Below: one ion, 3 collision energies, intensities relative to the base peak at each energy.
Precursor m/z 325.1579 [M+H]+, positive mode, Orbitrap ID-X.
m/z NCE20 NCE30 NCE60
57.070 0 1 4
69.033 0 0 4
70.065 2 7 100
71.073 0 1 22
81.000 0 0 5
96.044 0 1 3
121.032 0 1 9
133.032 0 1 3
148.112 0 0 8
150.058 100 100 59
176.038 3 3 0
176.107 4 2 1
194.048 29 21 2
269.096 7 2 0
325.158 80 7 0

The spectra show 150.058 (C5H12NO2S+) as the strongest signal at low energy, with 70.065 (C4H8N+) taking its place at high energy.
Q: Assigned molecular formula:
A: C16H24N2O3S
Q: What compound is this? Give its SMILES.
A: CC(C)(C)c1ccc(NC(=O)N2CCC(S(C)(=O)=O)C2)cc1
